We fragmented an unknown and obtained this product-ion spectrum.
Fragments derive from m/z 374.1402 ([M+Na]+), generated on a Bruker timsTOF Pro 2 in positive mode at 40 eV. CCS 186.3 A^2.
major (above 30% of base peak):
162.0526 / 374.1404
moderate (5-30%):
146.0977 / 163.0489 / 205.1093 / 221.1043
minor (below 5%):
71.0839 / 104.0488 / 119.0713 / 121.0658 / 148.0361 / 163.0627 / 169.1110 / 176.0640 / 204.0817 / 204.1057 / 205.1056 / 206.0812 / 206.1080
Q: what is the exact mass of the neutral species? 351.1504
Identify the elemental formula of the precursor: C18H25NNaO4S+
State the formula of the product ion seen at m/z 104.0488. C7H6N+
Which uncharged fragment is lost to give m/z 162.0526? C11H16O2S
What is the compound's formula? C18H25NO4S
Q: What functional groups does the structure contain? ester; methoxy; sulfonamide; benzene ring; pyrrolidine
Can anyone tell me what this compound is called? methyl 1-(2,5-dimethylbenzenesulfonyl)-octahydro-1H-indole-2-carboxylate
Output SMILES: COC(=O)C1CC2CCCCC2N1S(=O)(=O)c1cc(C)ccc1C
